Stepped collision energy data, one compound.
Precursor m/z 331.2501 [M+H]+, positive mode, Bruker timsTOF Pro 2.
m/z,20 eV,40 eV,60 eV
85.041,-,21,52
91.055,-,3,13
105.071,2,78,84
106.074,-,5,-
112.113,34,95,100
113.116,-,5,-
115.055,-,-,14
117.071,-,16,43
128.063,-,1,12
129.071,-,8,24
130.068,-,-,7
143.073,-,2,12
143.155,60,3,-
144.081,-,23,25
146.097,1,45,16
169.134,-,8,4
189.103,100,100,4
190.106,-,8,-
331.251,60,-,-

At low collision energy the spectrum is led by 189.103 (C11H13N2O+); at high energy, 112.113 (C7H14N+) takes over.
Question: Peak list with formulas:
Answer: 189.103 C11H13N2O+, 146.097 C10H12N+, 144.081 C10H10N+, 143.155 C8H19N2+, 143.073 C10H9N+, 129.071 C10H9+, 128.063 C10H8+, 117.071 C9H9+
Question: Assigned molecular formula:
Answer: C19H30N4O
Question: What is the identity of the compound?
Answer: 4-[2-(methylamino)ethyl]-N-[(1,2,3,4-tetrahydroisoquinolin-3-yl)methyl]piperidine-1-carboxamide
Question: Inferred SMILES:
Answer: CNCCC1CCN(C(=O)NCC2Cc3ccccc3CN2)CC1
